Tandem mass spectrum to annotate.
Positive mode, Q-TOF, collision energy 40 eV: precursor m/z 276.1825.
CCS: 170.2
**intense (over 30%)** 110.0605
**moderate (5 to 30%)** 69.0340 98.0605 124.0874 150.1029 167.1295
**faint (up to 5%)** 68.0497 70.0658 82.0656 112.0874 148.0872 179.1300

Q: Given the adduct [M+H]+, what is the neutral mass? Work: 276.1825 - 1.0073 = 275.1752 Da.
At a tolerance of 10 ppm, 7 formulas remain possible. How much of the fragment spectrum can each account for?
C11H22FN5O2 -1.9 ppm, 86%
C14H21N5O +2.2 ppm, 100%
C12H26N3O2P -3.8 ppm, 86%
Selected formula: C14H21N5O (error +2.2 ppm, RDBE 7).
Consistent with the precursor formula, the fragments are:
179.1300 C9H15N4+, loss of C5H7NO
167.1295 C8H15N4+, loss of C6H7NO
150.1029 C8H12N3+, loss of C6H10N2O
124.0874 C6H10N3+, loss of C8H12N2O
110.0605 C6H8NO+, loss of C8H14N4
98.0605 C5H8NO+, loss of C9H14N4
Annotation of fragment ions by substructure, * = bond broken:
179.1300 *CNC1CCc2nc(CC)nn2C1
167.1295 *NC1CCc2nc(CC)nn2C1
150.1029 *C1CCc2nc(CC)nn2C1
110.0605 *Cc1nc(C)c(C)o1
Record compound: N-[(4,5-dimethyl-1,3-oxazol-2-yl)methyl]-2-ethyl-5H,6H,7H,8H-[1,2,4]triazolo[1,5-a]pyridin-6-amine [C14H21N5O] C(NC1CCc2nc(CC)nn2C1)c1nc(C)c(C)o1
